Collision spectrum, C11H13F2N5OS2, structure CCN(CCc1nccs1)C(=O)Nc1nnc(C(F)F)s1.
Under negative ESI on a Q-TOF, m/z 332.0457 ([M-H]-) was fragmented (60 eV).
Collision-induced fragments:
(66.0099 3)
(72.9867 69)
(74.9711 37)
(81.9755 52)
(96.9975 4)
(98.0068 14)
(108.9802 18)
(108.9901 3)
(129.9875 100)
(149.9940 92)
